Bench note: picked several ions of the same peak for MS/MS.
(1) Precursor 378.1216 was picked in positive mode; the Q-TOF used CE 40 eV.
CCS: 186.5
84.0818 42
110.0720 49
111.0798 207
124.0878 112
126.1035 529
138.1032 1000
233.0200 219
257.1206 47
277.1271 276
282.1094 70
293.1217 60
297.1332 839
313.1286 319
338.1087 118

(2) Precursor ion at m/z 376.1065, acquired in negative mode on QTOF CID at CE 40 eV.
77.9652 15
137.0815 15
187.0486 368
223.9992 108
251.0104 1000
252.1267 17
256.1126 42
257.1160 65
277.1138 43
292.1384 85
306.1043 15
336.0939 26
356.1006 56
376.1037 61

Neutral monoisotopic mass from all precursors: 377.1143 from 378.1216 as [M+H]+, 377.1138 from 376.1065 as [M-H]-.
Which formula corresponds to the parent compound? C14H18F3N5O2S. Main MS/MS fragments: from the [M+H]+ precursor, 338.1087 C14H17FN5O2S+; 297.1332 C14H16F3N4+; 126.1035 C6H12N3+. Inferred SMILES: CC(C)c1nnc(CNc2ccc(S(N)(=O)=O)cc2C(F)(F)F)n1C.
